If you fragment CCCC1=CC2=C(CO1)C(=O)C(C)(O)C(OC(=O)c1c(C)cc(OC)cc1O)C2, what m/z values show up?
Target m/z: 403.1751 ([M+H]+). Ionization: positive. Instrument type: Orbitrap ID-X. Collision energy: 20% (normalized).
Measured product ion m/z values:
WEAK [up to 5%]: 203.1071 [C13H15O2+]
MEDIUM [5 to 30%]: 221.1176 [C13H17O3+]
STRONG [over 30%]: 165.0548 [C9H9O3+]
